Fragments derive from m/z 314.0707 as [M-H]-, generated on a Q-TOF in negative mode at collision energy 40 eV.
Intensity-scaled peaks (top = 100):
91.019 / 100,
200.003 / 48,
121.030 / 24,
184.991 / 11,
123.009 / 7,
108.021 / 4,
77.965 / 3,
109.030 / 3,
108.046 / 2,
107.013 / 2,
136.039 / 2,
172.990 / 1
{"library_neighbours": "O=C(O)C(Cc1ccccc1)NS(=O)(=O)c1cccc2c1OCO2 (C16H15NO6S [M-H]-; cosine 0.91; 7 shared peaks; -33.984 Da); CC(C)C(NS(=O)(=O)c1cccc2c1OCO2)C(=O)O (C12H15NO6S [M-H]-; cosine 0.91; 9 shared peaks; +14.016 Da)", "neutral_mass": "315.0777", "formula": "C13H17NO6S", "precursor_ion": "C13H16NO6S-", "smiles": "CC(C)CC(NS(=O)(=O)c1cccc2c1OCO2)C(=O)O", "name": "(2R)-2-(1,3-dioxaindane-4-sulfonamido)-4-methylpentanoic acid"}
